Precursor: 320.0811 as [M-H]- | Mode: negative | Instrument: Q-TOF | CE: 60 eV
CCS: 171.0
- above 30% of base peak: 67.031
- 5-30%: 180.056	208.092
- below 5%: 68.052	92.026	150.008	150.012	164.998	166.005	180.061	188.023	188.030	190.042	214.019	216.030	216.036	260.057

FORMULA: C15H16ClN3O3
SMILES: CCn1nccc1C(=O)Nc1c(C)cc(Cl)cc1C(=O)OC
NAME: methyl 5-chloro-2-(1-ethyl-1H-pyrazole-5-amido)-3-methylbenzoate
